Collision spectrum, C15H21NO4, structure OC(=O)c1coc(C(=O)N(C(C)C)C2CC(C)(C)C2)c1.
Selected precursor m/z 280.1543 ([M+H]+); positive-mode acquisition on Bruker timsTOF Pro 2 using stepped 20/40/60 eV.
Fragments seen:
Peak m/z,height,annotation
198.0766,1.00,C9H12NO4+
156.0299,0.58,C6H6NO4+
139.0033,0.50,C6H3O4+
280.1550,0.49,C15H22NO4+
83.0864,0.15,C6H11+
92.9979,0.10,C5HO2+
238.1081,0.08,C12H16NO4+
